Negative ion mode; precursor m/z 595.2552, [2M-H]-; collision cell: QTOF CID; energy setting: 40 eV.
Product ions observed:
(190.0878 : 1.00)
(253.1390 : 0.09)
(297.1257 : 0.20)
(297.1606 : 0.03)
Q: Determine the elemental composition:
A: C17H18N2O3
Q: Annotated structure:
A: COc1ccc2c(c1)C(C(=O)NCc1ccc(O)nc1)CC2
